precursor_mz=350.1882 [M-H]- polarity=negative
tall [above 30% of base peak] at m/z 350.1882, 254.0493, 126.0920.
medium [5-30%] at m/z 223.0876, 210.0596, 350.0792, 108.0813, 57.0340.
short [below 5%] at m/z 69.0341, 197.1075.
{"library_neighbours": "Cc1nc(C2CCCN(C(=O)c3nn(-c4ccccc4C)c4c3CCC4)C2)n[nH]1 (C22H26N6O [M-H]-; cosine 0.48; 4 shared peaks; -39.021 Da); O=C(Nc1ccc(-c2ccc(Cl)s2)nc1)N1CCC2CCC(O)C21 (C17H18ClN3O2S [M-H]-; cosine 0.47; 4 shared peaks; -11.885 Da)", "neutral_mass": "351.1947", "formula": "C21H25N3O2", "smiles": "C1COC2(CCC2)CN1C(=O)Nc1cc(Cc2ccccn2)ccc1C", "instrument": "Orbitrap ID-X", "collision_energy": "NCE 20"}
